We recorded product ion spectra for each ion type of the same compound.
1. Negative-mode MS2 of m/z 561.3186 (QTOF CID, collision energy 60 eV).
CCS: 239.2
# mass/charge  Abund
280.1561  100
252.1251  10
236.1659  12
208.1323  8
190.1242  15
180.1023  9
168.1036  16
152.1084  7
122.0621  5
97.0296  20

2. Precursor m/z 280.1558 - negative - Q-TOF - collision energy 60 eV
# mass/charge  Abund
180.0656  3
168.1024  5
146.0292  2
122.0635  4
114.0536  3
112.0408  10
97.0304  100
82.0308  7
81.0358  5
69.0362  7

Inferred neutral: 281.1629 from 561.3186 as [2M-H]-, 281.1631 from 280.1558 as [M-H]-
Q: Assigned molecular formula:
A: C15H23NO4
Q: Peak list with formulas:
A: from the [M-H]- precursor, 112.0408 C5H6NO2-; 97.0304 C5H5O2-; 82.0308 C4H4NO-; 81.0358 C5H5O-; 69.0362 C4H5O-
Q: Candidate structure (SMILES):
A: CCOC1(C(=O)NC2CC3CC(C(=O)O)CC32)CCC1
